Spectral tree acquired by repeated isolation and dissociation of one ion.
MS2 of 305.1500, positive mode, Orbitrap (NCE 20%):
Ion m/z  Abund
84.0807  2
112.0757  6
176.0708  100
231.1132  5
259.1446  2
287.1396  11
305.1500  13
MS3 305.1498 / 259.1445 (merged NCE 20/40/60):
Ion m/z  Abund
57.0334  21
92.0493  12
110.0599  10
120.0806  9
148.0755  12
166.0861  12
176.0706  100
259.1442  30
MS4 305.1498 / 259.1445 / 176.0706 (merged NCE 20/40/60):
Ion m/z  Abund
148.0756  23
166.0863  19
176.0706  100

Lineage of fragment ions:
C16H21N2O4+, minus CH2O2 gives C15H19N2O2+, minus C5H9N gives C10H10NO2+
Which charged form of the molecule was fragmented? [M+H]+
Which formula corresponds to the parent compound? C16H20N2O4
Report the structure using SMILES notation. CCC(=O)Nc1cccc(C(=O)N2CCCC(C(=O)O)C2)c1
Compound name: 1-[3-(propionylamino)benzoyl]piperidine-3-carboxylic acid
